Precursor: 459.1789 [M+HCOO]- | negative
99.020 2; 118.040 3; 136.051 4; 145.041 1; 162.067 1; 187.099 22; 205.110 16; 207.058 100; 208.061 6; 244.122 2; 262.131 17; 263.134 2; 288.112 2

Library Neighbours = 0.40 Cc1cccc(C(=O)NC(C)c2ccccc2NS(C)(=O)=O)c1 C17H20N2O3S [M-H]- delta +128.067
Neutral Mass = 414.1816
Candidate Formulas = C19H33ClF2O3S (0.0 ppm), C20H31FN2O2S2 (-1.0 ppm), C15H32ClN4O5P (+2.0 ppm), C20H23FN6O3 (-2.1 ppm); 127 CHNOPSFCl formulas within 10 ppm
Formula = C20H23FN6O3
Smiles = NC(=O)c1cccnc1N1CCN(C(=O)CNC(=O)NCc2ccc(F)cc2)CC1
Instrument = Bruker timsTOF Pro 2
Collision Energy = 40 eV
Ccs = 199.6
